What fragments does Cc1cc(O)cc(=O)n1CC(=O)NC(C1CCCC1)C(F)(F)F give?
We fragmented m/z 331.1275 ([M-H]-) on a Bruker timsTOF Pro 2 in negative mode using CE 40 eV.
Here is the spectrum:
pic 94.066 intensité 11 "C6H8N-"; pic 96.046 intensité 31; pic 111.045 intensité 4; pic 120.045 intensité 7 "C7H6NO-"; pic 122.024 intensité 10 "C6H4NO2-"; pic 124.040 intensité 22 "C6H6NO2-"; pic 136.040 intensité 20 "C7H6NO2-"; pic 138.055 intensité 36 "C7H8NO2-"; pic 154.067 intensité 3 "C8H9FNO-"; pic 163.087 intensité 3 "C9H11N2O-"; pic 164.035 intensité 100 "C8H6NO3-"; pic 203.118 intensité 4 "C12H15N2O-"; pic 223.105 intensité 3; pic 223.124 intensité 4; pic 227.119 intensité 4 "C14H15N2O-"; pic 228.103 intensité 3 "C14H14NO2-"; pic 243.132 intensité 9 "C12H17F2N2O-"; pic 263.138 intensité 12 "C12H18F3N2O-"; pic 271.110 intensité 11 "C15H15N2O3-"; pic 331.128 intensité 13 "C15H18F3N2O3-"
